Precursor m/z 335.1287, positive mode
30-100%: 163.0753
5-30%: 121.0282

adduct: [M+H]+
formula: C14H18N6O2S
precursor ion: C14H19N6O2S+
fragments: 163.0753 C10H11O2+; 121.0282 C7H5O2+
smiles: CCCOc1ccc(C(=O)NC(=S)Nc2nnn(CC)n2)cc1
instrument: Orbitrap ID-X
collision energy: NCE 20%
